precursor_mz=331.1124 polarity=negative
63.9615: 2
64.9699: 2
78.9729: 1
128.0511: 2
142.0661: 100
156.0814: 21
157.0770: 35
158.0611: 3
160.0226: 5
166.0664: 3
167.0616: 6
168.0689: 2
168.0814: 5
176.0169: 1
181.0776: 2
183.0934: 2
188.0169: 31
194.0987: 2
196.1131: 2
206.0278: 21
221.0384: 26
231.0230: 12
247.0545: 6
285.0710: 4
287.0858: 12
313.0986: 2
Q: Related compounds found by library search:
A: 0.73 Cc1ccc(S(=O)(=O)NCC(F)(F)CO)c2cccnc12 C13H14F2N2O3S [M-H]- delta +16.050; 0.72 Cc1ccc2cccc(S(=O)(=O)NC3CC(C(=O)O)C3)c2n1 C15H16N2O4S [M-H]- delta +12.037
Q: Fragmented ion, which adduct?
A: [M-H]-
Q: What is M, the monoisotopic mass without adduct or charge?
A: 332.1195
Q: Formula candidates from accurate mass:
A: C17H20N2O3S (+0.6 ppm), C14H24ClF3OS (+2.5 ppm), C14H18F6O2 (-4.3 ppm); 72 CHNOPSFCl formulas within 10 ppm
Q: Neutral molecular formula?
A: C17H20N2O3S
Q: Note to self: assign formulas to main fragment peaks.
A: 221.0384 C10H9N2O2S-, 188.0169 C10H6NOS-, 142.0661 C10H8N-
Q: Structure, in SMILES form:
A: C1CCC12C(O)CC2NS(=O)(=O)c1c(C)ccc2ncccc12
Q: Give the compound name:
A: N-{3-hydroxyspiro[3.3]heptan-1-yl}-6-methylquinoline-5-sulfonamide
Q: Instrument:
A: Bruker timsTOF Pro 2
Q: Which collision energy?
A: 40 eV
Q: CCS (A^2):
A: 174.2
